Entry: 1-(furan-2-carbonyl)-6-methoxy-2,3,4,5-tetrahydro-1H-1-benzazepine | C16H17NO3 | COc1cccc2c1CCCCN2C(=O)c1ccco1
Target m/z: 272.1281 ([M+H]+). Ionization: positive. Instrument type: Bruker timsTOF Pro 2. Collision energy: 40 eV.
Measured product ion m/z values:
big peaks [> 30 %]	95.0133 104.0501 132.0447 162.0557
mid-size peaks [5–30 %]	77.0392 134.0607 154.0652 184.0763 187.0635 202.0868
small peaks [≤ 5 %]	81.0338 106.0656 148.0763 158.0599 162.0915 169.0529 176.0712 176.1076 177.1148 228.1026
